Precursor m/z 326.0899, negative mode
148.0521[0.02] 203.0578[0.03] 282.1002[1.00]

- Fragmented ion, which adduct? [M-H]-
- Neutral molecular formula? C15H13N5O4
- Which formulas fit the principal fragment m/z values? 282.1002 C14H12N5O2-
- Name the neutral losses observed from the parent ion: CO2 (carbon dioxide) to 282.1002
- Inferred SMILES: O=C(O)c1cccc(C(=O)NCCc2nnc(-c3ccco3)[nH]2)n1
- Instrument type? Bruker timsTOF Pro 2
- Which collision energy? 20 eV
- Collision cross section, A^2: 171.8
